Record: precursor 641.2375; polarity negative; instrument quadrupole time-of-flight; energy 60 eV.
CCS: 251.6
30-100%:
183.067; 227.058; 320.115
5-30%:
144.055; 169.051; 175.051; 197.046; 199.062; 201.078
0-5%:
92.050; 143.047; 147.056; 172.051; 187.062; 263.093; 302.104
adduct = [2M-H]-
formula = C17H15N5O2
rdbe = 13
name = N-phenyl-2-{[3-(1H-1,2,4-triazol-5-yl)phenyl]formamido}acetamide
smiles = O=C(CNC(=O)c1cccc(-c2ncn[nH]2)c1)Nc1ccccc1
